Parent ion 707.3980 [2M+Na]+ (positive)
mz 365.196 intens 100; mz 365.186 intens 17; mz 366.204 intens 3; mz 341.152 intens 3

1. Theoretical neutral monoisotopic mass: 342.2056
2. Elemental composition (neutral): C19H26N4O2
3. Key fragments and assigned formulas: 365.196 C19H26N4NaO2+
4. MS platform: Bruker timsTOF Pro 2
5. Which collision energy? 20/40/60 eV combined
6. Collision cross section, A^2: 273.4
